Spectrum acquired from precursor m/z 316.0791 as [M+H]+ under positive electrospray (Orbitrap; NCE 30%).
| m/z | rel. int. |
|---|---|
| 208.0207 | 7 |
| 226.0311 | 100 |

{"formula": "C17H11F2NO3", "groups": "ketone, methoxy, benzene ring, pyridine, aryl fluoride", "smiles": "COc1ccc(C(=O)c2c[nH]c3cc(F)c(F)cc3c2=O)cc1"}
